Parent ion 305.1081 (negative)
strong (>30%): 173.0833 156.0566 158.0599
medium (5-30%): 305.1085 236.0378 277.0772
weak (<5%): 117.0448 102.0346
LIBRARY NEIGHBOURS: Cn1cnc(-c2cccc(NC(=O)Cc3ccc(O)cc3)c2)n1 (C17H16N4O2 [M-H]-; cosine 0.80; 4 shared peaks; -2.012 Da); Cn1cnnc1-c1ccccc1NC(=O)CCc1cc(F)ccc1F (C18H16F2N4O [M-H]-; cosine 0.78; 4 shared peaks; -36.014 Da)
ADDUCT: [M-H]-
FORMULA: C14H18N4O2S
SMILES: Cn1cnnc1-c1ccccc1NS(=O)(=O)CC1CCC1
NAME: 1-cyclobutyl-N-[2-(4-methyl-4H-1,2,4-triazol-3-yl)phenyl]methanesulfonamide
INSTRUMENT: Bruker timsTOF Pro 2
COLLISION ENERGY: 40 eV
CCS: 169.6
